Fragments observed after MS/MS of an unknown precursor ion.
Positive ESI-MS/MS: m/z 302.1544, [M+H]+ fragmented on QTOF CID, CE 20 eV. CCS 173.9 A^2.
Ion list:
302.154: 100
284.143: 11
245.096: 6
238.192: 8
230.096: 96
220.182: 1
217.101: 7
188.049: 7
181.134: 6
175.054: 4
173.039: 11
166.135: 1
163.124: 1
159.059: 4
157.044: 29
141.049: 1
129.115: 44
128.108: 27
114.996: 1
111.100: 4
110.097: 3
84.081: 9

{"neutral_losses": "H2O (water) to 284.143", "formula": "C13H23N3O3S", "rdbe": "4", "groups": "sulfonamide; morpholine; imidazole", "smiles": "CC1CN(S(=O)(=O)c2cn(C(C)C)cn2)CC(C)(C)O1"}
